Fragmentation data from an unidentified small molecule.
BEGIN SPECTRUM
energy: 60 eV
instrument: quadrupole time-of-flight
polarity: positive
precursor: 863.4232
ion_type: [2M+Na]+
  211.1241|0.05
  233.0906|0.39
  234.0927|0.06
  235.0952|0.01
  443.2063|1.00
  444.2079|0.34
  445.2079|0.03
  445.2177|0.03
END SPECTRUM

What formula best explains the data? C24H28N4O3. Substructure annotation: amide, imide, benzene ring, pyrazole. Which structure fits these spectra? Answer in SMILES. C1CCC(NC(=O)CN2C(=O)C3CCCCC3C2=O)c2cnn(Cc3ccccc3)c21.
